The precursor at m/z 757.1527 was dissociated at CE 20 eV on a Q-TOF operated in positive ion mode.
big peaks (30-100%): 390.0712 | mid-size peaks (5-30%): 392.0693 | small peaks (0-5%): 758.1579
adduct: [2M+Na]+
neutral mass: 367.0813
formula: C19H17N3OS2
fragments: 390.0712 C19H17N3NaOS2+
